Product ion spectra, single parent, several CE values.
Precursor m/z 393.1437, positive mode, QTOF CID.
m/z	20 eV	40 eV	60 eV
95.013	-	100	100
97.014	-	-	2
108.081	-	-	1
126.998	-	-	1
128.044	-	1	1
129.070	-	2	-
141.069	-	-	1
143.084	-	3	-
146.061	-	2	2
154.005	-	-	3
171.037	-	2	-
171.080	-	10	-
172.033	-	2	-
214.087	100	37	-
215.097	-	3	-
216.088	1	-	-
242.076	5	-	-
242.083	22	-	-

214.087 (C13H12NO2+) rules the low-energy spectrum, and 95.013 (C5H3O2+) rules the high-energy one.
Adduct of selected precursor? [M+H]+. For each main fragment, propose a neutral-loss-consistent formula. 242.083 C14H12NO3+, 214.087 C13H12NO2+, 95.013 C5H3O2+. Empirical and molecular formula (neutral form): C22H20N2O5. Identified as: (2S)-N-(2,3-dihydro-1,4-benzodioxin-6-yl)-2-[(furan-2-yl)formamido]-3-phenylpropanamide. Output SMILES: O=C(NC(Cc1ccccc1)C(=O)Nc1ccc2c(c1)OCCO2)c1ccco1.
